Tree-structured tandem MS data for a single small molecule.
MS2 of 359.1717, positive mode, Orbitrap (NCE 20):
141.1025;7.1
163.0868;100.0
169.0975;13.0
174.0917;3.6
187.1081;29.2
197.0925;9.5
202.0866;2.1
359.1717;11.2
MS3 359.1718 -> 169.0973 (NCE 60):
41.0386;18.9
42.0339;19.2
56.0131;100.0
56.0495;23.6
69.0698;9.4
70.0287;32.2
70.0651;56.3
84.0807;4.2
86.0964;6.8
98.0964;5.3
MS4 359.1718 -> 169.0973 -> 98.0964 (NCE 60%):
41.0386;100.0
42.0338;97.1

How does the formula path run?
C18H23N4O4+ -(C10H10N2O2)-> C8H13N2O2+ -(C2HNO2)-> C6H12N+
adduct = [M+H]+
formula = C18H22N4O4
smiles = CCC1(CC)NC(=O)N(CC(=O)Nc2ccc3c(c2)C(=O)NCC3)C1=O
